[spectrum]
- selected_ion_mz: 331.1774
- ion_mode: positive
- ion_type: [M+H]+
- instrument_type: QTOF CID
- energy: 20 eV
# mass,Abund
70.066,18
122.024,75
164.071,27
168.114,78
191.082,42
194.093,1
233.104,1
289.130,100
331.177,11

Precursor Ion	C17H23N4O3+
Diagnostic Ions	70.066 = pyrrolinium (proline/pyrrolidine immonium)
Formula	C17H22N4O3
Groups	amide, pyridine, pyrrolidine
Smiles	c1(OC(C)C)ccc(C(=O)N2CCCC2c2noc(CC)n2)cn1
